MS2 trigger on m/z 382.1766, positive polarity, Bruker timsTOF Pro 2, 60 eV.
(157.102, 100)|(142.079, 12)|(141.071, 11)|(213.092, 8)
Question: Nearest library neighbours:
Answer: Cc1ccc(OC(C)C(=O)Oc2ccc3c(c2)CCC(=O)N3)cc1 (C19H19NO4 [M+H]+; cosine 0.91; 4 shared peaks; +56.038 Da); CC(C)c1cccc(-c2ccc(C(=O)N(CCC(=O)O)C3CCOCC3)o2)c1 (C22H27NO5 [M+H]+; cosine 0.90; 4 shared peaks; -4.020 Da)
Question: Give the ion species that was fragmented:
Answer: [M+H]+
Question: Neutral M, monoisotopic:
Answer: 381.1689
Question: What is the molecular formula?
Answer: C21H23N3O4
Question: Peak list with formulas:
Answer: 213.092 C14H13O2+; 157.102 C12H13+; 142.079 C11H10+; 141.071 C11H9+
Question: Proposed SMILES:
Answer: CC(C)c1cccc(-c2ccc(C(=O)N3CCCC4(C3)NC(=O)NC4=O)o2)c1
